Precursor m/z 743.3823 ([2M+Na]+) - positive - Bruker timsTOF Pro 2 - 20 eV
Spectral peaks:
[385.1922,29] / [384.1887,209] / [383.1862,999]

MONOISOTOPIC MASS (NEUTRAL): 360.1962. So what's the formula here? C19H25FN4O2.
